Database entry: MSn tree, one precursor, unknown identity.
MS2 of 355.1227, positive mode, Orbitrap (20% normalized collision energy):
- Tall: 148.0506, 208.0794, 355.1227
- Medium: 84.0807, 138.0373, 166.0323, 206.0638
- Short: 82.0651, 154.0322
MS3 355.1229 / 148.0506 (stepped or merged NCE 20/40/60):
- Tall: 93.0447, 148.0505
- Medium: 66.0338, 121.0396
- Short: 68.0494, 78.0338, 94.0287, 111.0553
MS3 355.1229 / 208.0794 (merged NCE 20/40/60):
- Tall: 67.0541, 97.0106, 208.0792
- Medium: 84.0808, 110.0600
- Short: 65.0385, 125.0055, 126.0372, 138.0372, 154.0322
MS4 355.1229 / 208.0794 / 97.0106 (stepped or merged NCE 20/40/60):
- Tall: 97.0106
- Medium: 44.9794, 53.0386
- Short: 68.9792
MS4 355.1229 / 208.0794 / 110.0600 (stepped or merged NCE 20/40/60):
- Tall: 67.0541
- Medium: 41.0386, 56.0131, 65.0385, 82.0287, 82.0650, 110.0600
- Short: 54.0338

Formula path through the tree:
C18H19N4O2S+, minus C11H13NOS gives C7H6N3O+
C18H19N4O2S+, minus C7H5N3O gives C11H14NOS+, minus C6H9NO gives C5H5S+
C18H19N4O2S+, minus C7H5N3O gives C11H14NOS+, minus C5H6S gives C6H8NO+
adduct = [M+H]+
formula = C18H18N4O2S
smiles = O=C(Cc1cccs1)N1CCC(n2cnc3ncccc3c2=O)CC1
